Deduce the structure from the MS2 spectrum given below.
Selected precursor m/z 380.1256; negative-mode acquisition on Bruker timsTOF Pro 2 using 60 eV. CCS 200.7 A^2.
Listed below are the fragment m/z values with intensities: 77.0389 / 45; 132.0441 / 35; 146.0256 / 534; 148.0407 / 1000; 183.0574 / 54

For [M-H]- the neutral molecule weighs 380.1256 + 1.0073 = 381.1329.
Against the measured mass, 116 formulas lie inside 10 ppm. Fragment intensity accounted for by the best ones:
C11H21F2N9S2 -0.2 ppm, 100%
C13H19N9O3S -0.7 ppm, 100%
C20H19N3O5 +1.1 ppm, 100%
C17H20FN3O6 -1.9 ppm, 100%
C10H17F2N9O5 +2.1 ppm, 100%
Coverage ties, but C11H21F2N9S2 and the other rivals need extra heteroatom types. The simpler C20H19N3O5 is right (+1.1 ppm; RDBE 13).
Assign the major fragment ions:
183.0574 C11H7N2O-, loss of C9H11NO4
148.0407 C8H6NO2-, loss of C12H12N2O3
146.0256 C8H4NO2-, loss of C12H14N2O3
132.0441 C8H6NO-, loss of C12H12N2O4
77.0389 C6H5-, loss of C14H13N3O5
Observed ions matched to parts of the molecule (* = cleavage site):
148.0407 *N1C(=O)c2ccccc2C1=O
146.0256 *N1C(=O)c2ccccc2C1=O
132.0441 *C(=O)Nc1cc(C)ccc1*
77.0389 *c1ccccc1*
Conclusion: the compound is COc1ccc(C)cc1NC(=O)CNC(=O)CN1C(=O)c2ccccc2C1=O, formula C20H19N3O5.
